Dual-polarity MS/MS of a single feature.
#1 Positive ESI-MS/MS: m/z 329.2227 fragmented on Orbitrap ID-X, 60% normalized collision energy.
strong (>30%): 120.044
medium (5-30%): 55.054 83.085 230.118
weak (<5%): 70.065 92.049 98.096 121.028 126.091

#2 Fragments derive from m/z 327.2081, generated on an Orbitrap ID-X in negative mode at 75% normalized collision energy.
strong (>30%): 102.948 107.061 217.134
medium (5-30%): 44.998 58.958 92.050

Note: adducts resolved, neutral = 328.2154 from 329.2227 as [M+H]+, 328.2154 from 327.2081 as [M-H]-.
Formula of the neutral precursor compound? C20H28N2O2
Interpreted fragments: from the [M-H]- precursor, 217.134 C13H17N2O-, 107.061 C6H7N2-, 92.050 C6H6N-
Top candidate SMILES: O=C(Nc1ccc(C(=O)N2CCCCCC2)cc1)C1CCCCC1
